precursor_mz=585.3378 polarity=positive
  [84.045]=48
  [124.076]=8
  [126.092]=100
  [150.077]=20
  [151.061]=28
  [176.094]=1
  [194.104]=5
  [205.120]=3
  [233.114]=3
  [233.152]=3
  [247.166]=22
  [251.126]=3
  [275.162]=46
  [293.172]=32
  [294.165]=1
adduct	[2M+H]+
neutral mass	292.1648
formula	C13H20N6O2
smiles	CC(C)N1CCC(NC(=O)c2nc3n(n2)CCCN3)C1=O
instrument	Bruker timsTOF Pro 2
collision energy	60 eV
ccs	246.7
